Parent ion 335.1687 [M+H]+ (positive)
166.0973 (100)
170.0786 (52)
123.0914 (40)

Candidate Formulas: C14H21F3N4O2 (-0.7 ppm), C15H25F2N2O2P (-2.2 ppm), C16H25ClF2N2O (-2.8 ppm), C15H26O8 (-4.0 ppm), C10H23N8O3P (-4.9 ppm); 19 CHNOPSFCl formulas within 5 ppm
Formula: C14H21F3N4O2
Precursor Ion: C14H22F3N4O2+
Fragments: 170.0786 C6H11F3NO+, 166.0973 C8H12N3O+, 123.0914 C7H11N2+
Groups: alcohol; urea; piperidine; pyrazole; trifluoromethyl
Smiles: c1c(CC(C)NC(=O)N2CCC(O)(C(F)(F)F)CC2)n[nH]c1C
Instrument: Orbitrap ID-X
Collision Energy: NCE 30%
